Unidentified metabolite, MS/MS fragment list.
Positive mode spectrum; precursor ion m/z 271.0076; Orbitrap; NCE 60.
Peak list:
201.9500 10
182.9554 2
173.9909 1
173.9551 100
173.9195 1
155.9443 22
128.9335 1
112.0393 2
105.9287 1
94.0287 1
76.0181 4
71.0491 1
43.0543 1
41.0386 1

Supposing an [M+H]+ ion, M works out to 271.0076 - 1.0073 = 270.0003 Da.
Elemental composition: C10H11BrN2O2, -0.2 ppm, RDBE 6.
Proposed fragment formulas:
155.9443 C5H3BrN+, loss of C5H9NO2
76.0181 C5H2N+, loss of C5H10BrNO2
Which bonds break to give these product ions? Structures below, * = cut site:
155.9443 *c1ccc(Br)cn1
76.0181 *c1ccc(*)nc1
With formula C10H11BrN2O2, the structure that explains the spectrum is O=C(c1ccc(Br)cn1)N1CC(CO)C1.
